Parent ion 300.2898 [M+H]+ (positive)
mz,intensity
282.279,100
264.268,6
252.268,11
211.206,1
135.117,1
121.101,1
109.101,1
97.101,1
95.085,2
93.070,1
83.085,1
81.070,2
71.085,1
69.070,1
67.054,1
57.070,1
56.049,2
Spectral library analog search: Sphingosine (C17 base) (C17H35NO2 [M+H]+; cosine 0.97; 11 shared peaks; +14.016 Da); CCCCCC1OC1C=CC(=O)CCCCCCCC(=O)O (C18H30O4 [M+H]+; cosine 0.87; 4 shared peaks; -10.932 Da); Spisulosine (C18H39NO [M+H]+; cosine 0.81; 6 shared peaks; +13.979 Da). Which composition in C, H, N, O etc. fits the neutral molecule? C18H37NO2. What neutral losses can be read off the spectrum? H2O (water) to 282.279; H4O2 (two waters) to 264.268. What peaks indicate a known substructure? 264.268 = d18:1 sphingoid base. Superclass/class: Organonitrogen compounds / Amines. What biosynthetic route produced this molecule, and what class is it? Fatty acids; Sphingolipids; Sphingoid bases. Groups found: alcohol, primary amine, long alkyl chain. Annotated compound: sphingosine. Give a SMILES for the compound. C(C=CC(O)C(N)CO)CCCCCCCCCCCC. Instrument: Orbitrap ID-X. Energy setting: NCE 20%.
